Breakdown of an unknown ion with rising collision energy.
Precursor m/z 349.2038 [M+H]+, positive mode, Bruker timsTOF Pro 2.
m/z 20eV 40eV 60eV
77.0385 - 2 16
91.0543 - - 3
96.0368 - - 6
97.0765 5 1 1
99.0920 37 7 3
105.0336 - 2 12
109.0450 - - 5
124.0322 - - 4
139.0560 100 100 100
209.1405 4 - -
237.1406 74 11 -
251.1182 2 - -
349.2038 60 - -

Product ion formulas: 237.1406 C13H18FN2O+, 139.0560 C8H8FO+, 105.0336 C7H5O+, 99.0920 C5H11N2+, 77.0385 C6H5+. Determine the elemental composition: C18H25FN4O2. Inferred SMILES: COc1ccc(CN2CCN(Cc3nnc(C(C)C)o3)CC2)cc1F.
